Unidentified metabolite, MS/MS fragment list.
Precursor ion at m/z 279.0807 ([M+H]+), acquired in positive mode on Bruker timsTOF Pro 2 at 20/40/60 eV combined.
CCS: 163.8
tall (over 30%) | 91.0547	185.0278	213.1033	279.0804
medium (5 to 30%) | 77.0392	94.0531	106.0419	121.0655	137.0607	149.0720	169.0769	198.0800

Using [M+H]+, the arithmetic 279.0807 - 1.0073 gives 278.0734 Da for M.
Mass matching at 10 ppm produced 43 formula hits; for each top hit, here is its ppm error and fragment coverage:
C10H15FN2O4S -0.8 ppm, 100%
C8H9F3N6O2 -1.7 ppm, 85%
C13H14N2O3S +3.3 ppm, 100%
Candidate C13H14N2O3S preferred (+3.3 ppm, RDBE 8); candidates such as C10H15FN2O4S achieve the same coverage only with more heteroatom kinds.
My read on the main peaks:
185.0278 C8H9O3S+, loss of C5H6N2
121.0655 C8H9O+, loss of C5H6N2O2S
106.0419 C7H6O+, loss of C6H9N2O2S
94.0531 C5H6N2+, loss of C8H9O3S
91.0547 C7H7+, loss of C6H8N2O3S
77.0392 C6H5+, loss of C7H10N2O3S; phenyl
Product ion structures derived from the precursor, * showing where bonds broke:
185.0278 *S(=O)(=O)c1ccc(OC)c(C)c1
121.0655 *c1ccc(OC)c(C)c1
94.0531 *Nc1ccccn1
91.0547 *c1ccc(*)c(C)c1
The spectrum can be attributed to 4-methoxy-3-methyl-N-(pyridin-2-yl)benzene-1-sulfonamide, C13H14N2O3S, COc1ccc(S(=O)(=O)Nc2ccccn2)cc1C.
